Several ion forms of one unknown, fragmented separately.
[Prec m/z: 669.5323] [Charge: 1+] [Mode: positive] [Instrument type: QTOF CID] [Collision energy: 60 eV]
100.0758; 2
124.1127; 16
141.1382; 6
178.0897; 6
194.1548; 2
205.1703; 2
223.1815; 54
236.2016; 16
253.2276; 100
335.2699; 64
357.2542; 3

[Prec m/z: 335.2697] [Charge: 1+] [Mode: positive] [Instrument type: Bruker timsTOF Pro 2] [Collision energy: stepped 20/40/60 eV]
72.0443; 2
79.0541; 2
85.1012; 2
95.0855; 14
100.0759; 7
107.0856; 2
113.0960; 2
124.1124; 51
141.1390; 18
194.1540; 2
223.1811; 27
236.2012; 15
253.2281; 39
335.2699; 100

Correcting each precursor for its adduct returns 334.2625 from 669.5323 as [2M+H]+, 334.2624 from 335.2697 as [M+H]+.
1. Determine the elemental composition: C20H34N2O2
2. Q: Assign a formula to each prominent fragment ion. from the [2M+H]+ precursor, 335.2699 C20H35N2O2+, 253.2276 C15H29N2O+, 236.2016 C15H26NO+, 223.1815 C13H23N2O+, 124.1127 C8H14N+
3. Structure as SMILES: CC(C)(C)CCC(=O)N1CC2CCC(NC(=O)C3CCC3)CC2C1
